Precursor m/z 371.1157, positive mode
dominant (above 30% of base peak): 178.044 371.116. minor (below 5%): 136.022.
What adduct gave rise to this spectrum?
[M+H]+
What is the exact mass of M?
370.1075
Formulas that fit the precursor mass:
C15H16F2N4O5 (-1.2 ppm), C17H23Cl2F3O (+1.7 ppm), C15H20Cl2N6O (+2.3 ppm), C16H17F3N4OS (+2.4 ppm); 127 CHNOPSFCl formulas within 10 ppm
State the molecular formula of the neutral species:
C16H17F3N4OS
functional_groups:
urea; benzene ring; trifluoromethyl
Resolved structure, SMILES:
O=C(Nc1nc(-c2ccccc2)ns1)NC1CCCC(C(F)(F)F)C1
Instrument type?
Bruker timsTOF Pro 2
Collision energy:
20 eV
Collision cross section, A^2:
189.2
